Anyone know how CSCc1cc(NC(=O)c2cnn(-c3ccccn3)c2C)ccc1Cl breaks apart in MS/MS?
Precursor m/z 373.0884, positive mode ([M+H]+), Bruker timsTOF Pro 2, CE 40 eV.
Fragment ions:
strong (>30%): 166.006 186.067
medium (5-30%): 184.052 325.086
weak (<5%): 78.034 138.012 145.041 158.072 180.022 289.109 290.116
Collision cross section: 184.9
